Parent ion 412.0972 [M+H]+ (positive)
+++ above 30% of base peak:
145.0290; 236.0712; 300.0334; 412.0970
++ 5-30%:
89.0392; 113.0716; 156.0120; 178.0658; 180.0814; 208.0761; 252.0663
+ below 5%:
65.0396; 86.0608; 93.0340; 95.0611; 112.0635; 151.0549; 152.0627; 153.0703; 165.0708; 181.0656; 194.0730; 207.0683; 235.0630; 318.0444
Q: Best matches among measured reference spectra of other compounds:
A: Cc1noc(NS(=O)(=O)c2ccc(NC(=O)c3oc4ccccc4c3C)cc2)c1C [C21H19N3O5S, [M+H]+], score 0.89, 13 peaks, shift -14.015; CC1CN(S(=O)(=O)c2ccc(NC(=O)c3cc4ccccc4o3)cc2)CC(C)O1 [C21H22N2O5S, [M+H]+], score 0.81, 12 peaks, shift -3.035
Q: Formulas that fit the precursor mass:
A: C25H14FNO4 (-1.9 ppm), C20H17N3O5S (+2.5 ppm), C13H27Cl2NO7S (+3.4 ppm), C11H16F2N7O6P (+7.7 ppm), C10H18F5N7OS2 (-8.6 ppm); 207 CHNOPSFCl formulas within 10 ppm
Q: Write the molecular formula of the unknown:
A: C20H17N3O5S
Q: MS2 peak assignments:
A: 300.0334 C15H10NO4S+, 236.0712 C15H10NO2+, 208.0761 C14H10NO+, 156.0120 C6H6NO2S+, 145.0290 C9H5O2+, 113.0716 C5H9N2O+, 112.0635 C5H8N2O+, 89.0392 C7H5+
Q: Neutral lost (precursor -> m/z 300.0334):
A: C5H8N2O
Q: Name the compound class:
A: Benzenoids / Benzene and substituted derivatives
Q: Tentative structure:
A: Cc1noc(NS(=O)(=O)c2ccc(NC(=O)c3cc4ccccc4o3)cc2)c1C
Q: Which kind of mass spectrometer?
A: Bruker timsTOF Pro 2
Q: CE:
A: stepped 20/40/60 eV
Q: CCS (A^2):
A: 191.9
